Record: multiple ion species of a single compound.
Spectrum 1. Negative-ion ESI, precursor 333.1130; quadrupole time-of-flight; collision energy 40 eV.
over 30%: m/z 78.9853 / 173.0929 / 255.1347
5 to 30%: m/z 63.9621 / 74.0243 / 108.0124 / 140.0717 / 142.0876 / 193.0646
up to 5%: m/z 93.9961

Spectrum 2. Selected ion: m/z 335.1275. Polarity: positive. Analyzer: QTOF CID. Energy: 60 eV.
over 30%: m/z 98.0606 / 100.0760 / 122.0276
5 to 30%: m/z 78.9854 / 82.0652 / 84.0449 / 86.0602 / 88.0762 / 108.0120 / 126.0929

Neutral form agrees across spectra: 334.1203 from 333.1130 as [M-H]-, 334.1202 from 335.1275 as [M+H]+.
Q: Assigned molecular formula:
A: C13H22N2O6S
Q: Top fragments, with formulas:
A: from the [M+H]+ precursor, 122.0276 C3H8NO2S+, 100.0760 C5H10NO+, 98.0606 C5H8NO+, 86.0602 C4H8NO+, 82.0652 C5H8N+
Q: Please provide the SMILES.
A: CS(=O)(=O)N(CC(=O)O)CC1CN(C(=O)CC2CC2)CCO1
Q: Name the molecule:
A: 2-(N-{[4-(2-cyclopropylacetyl)morpholin-2-yl]methyl}methanesulfonamido)acetic acid
